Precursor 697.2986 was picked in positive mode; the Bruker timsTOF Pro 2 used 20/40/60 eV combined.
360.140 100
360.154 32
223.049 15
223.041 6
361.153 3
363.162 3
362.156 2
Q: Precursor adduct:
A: [2M+Na]+
Q: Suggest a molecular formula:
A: C18H19N5O2
Q: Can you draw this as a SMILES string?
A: Cc1nccc(C(C)NC(=O)CCc2nc3ccccc3c(=O)[nH]2)n1
